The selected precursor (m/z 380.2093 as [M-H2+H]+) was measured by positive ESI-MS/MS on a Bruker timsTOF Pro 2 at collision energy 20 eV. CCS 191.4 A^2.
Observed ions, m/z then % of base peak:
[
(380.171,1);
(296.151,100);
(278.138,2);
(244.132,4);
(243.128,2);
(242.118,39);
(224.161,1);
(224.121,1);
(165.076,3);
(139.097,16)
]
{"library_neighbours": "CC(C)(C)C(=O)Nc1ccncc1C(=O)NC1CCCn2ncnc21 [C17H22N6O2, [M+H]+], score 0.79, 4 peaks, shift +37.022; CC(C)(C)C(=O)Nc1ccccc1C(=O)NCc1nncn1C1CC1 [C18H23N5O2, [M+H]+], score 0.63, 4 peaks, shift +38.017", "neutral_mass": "381.2165", "formula": "C21H27N5O2", "fragments": "296.151 C16H18N5O+; 242.118 C15H16NO2+; 139.097 C6H11N4+", "smiles": "CC(C)CC(=O)N1Cc2ccccc2CC1C(=O)Nc1nnc(C)n1C1CC1"}
